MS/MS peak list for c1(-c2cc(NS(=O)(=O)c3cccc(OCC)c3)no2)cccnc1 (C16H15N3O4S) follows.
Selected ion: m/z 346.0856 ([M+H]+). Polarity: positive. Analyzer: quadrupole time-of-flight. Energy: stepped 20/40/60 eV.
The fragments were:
[346.086,80],
[161.059,100],
[160.051,7],
[144.056,3],
[121.040,80],
[117.045,4],
[105.045,19],
[104.050,5],
[79.042,10]
